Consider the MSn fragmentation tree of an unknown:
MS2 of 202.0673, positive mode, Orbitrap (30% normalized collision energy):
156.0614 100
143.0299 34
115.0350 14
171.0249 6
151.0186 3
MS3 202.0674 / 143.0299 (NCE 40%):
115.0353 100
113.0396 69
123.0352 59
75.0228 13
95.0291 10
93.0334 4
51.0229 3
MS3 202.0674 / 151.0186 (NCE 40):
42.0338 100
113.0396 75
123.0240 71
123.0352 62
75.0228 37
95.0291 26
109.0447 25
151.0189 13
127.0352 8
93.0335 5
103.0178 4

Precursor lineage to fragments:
C9H10F2NO2+, minus C2H5NO gives C7H5F2O+
C9H10F2NO2+, minus CH6FN gives C8H4FO2+
{"adduct": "[M+H]+", "formula": "C9H9F2NO2", "smiles": "CNC(C(=O)O)c1cc(F)ccc1F"}
